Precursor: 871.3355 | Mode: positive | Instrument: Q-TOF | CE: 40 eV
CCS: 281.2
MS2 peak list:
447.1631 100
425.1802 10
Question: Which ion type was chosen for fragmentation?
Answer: [2M+Na]+
Question: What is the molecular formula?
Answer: C20H23F3N4O3
Question: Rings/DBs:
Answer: 10
Question: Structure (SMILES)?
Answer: CCOC(=O)CCC1CCCN(C(=O)c2cnn(-c3ccccn3)c2C(F)(F)F)C1
